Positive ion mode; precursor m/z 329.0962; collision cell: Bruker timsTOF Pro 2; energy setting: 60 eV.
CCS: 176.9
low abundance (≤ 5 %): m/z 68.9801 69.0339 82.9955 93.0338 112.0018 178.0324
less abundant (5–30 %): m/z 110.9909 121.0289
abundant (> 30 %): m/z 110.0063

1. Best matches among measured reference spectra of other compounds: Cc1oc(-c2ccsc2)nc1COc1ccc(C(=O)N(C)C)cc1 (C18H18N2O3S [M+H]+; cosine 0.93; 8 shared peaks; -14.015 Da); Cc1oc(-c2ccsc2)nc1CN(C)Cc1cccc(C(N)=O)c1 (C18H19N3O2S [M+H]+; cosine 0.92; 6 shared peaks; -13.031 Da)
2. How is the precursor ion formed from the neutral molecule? [M+H]+
3. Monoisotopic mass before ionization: 328.0882
4. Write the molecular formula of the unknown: C17H16N2O3S
5. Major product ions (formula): 178.0324 C9H8NOS+, 121.0289 C7H5O2+, 93.0338 C6H5O+, 82.9955 C4H3S+
6. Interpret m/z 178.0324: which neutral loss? C8H9NO2
7. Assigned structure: CNC(=O)c1ccc(OCc2nc(-c3cccs3)oc2C)cc1
